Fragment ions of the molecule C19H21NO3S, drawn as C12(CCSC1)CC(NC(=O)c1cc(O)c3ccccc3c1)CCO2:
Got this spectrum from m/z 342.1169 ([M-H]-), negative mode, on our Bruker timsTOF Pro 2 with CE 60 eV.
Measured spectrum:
115.056 91
142.042 54
143.051 999
168.045 25
212.071 36
